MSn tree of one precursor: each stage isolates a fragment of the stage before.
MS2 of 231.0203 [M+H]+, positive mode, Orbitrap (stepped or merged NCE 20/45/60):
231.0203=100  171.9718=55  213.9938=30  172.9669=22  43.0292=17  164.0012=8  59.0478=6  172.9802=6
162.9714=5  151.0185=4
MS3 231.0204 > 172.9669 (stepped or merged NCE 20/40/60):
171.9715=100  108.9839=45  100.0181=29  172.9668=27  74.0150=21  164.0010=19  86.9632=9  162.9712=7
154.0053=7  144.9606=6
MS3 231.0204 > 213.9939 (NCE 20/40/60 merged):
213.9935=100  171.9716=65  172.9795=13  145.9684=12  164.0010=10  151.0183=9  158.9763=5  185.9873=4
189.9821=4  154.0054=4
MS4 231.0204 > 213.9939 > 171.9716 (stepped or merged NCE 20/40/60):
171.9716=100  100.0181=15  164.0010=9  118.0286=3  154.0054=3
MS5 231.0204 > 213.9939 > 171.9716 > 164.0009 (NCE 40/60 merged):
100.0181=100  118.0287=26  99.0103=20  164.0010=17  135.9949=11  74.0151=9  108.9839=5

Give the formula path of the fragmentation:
C8H9Cl2N4+ -(C2H6N2)-> C6H3Cl2N2+
C8H9Cl2N4+ -(H3N)-> C8H6Cl2N3+ -(CH2N2)-> C7H4Cl2N+
formula	C8H8Cl2N4
smiles	NC(N)=NN=Cc1cccc(Cl)c1Cl
